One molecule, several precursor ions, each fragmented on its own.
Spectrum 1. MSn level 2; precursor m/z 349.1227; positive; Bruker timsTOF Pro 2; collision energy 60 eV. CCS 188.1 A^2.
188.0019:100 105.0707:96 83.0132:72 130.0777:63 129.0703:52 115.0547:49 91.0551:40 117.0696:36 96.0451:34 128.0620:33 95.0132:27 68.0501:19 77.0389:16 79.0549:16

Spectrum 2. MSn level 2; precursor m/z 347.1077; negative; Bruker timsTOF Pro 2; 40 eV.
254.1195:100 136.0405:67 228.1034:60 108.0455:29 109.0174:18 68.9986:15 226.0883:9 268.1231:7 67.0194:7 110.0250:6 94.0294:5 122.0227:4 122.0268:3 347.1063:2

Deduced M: 348.1154 from 349.1227 as [M+H]+; 348.1150 from 347.1077 as [M-H]-.
FORMULA: C17H20N2O4S
FRAGMENTS: from the [M+H]+ precursor, 188.0019 C6H6NO4S+; 130.0777 C10H10+; 129.0703 C10H9+; 115.0547 C9H7+; 105.0707 C8H9+
SMILES: CNS(=O)(=O)c1cc(C(=O)N2CCC(c3ccccc3C)C2)co1
